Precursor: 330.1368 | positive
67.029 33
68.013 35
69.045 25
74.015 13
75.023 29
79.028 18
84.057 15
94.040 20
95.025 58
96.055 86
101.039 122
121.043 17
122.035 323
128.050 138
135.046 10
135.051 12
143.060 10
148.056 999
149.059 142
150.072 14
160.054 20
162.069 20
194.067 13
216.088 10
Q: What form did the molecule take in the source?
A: [M+H]+
Q: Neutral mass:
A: 329.1288
Q: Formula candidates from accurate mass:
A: C16H16FN5O2 (+2.2 ppm), C9H24N5O4PS (+2.6 ppm), C19H15N5O (+5.7 ppm), C11H14F3N9 (-8.8 ppm); 45 CHNOPSFCl formulas within 10 ppm
Q: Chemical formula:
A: C16H16FN5O2
Q: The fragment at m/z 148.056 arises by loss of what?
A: C7H10N4O2
Q: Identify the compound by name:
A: 2-{4-[2-(6-fluoro-1H-indol-3-yl)acetamido]-1H-pyrazol-1-yl}-N-methylacetamide
Q: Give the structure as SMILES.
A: c1c(F)ccc2c(CC(=O)Nc3cnn(CC(=O)NC)c3)c[nH]c12
Q: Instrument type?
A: Bruker timsTOF Pro 2
Q: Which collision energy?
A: 60 eV
Q: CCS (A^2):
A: 183.5
